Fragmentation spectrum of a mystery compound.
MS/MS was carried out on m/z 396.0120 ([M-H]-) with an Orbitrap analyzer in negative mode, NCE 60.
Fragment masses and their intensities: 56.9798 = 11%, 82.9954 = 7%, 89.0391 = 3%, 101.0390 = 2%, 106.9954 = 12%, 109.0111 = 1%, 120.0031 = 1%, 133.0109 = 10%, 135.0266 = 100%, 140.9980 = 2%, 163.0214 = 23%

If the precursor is [M-H]-, then M = 396.0120 + 1.0073 = 397.0193 Da.
108 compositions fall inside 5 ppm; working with C17H16ClNO4S2 (-4.2 ppm; RDBE 10).
Can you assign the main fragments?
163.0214 C9H7OS-, loss of C8H8ClNO3S
135.0266 C8H7S-, loss of C9H8ClNO4S
133.0109 C8H5S-, loss of C9H10ClNO4S
106.9954 C6H3S-, loss of C11H12ClNO4S
89.0391 C7H5-, loss of C10H10ClNO4S2
82.9954 C4H3S-, loss of C13H12ClNO4S
Portions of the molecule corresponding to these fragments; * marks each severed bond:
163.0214 *C(c1ccco1)c1cccs1
106.9954 *CC(*)c1cccs1
82.9954 *c1cccs1
All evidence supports C17H16ClNO4S2 with the connectivity COc1ccc(S(=O)(=O)NCC(c2ccco2)c2cccs2)cc1Cl.
